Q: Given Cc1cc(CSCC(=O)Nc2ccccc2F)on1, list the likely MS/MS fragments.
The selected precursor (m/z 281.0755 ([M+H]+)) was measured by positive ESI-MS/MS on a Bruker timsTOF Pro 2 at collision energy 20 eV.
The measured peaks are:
[170.0281,999]
[114.0380,344]
[142.0328,308]
[97.0529,200]
[128.0170,197]
[96.0453,181]
[101.0062,162]
[112.0567,157]
[100.0224,63]
[154.0672,40]
[166.0672,35]
[281.0760,34]
Ion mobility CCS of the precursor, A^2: 156.4
